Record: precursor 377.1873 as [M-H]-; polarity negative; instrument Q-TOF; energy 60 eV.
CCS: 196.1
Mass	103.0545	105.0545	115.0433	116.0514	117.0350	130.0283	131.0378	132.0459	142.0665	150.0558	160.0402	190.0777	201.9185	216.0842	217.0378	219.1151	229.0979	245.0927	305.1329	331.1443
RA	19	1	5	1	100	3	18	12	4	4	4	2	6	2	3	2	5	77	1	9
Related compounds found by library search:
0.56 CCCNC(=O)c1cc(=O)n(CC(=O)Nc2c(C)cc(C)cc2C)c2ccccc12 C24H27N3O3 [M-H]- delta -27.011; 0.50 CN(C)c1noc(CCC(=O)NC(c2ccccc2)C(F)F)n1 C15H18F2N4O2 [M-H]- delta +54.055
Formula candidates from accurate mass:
C23H26N2O3 (+0.6 ppm), C17H28F2N2O5 (-5.4 ppm), C14H31N6O2PS (-5.6 ppm), C14H29F3N2O6 (-8.4 ppm); 61 CHNOPSFCl formulas within 10 ppm
Provide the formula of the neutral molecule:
C23H26N2O3
Groups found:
amide, benzene ring, morpholine
SMILES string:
O=C(Nc1cc(C(=O)N2CCOCC2)ccc1C)C1(c2ccccc2)CCC1
